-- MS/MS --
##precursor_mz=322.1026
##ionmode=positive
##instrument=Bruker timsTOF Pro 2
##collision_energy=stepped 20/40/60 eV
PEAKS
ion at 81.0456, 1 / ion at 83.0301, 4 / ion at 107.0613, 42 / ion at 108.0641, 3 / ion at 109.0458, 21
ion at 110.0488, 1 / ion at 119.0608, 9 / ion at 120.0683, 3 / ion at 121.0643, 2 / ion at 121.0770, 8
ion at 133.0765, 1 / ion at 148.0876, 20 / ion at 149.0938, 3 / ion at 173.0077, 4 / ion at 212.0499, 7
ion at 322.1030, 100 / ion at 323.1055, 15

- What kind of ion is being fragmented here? [M+H]+
- Candidate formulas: C10H19F4N3S2 (-1.0 ppm), C15H16FN3O2S (+1.9 ppm), C14H18ClF2NO3 (+3.1 ppm), C12H18Cl2FN5 (+9.3 ppm); 60 CHNOPSFCl formulas within 10 ppm
- What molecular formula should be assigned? C15H16FN3O2S
- Annotate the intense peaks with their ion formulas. 173.0077 C7H6FO2S+, 119.0608 C7H7N2+, 109.0458 C7H6F+
- Double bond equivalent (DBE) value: 9
- Structure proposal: Cc1cc(F)ccc1S(=O)(=O)N1CCC(c2ncccn2)C1
